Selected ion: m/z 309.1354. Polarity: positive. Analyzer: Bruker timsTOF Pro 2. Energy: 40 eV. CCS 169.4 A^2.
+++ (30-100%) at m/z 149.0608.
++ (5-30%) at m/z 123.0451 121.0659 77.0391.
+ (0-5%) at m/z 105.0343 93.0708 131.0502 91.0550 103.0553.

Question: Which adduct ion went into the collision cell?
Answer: [M+H]+
Question: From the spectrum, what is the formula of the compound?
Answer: C17H16N4O2
Question: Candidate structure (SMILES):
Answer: CN(Cc1ccc2c(c1)OCCO2)c1ccc2nccnc2n1
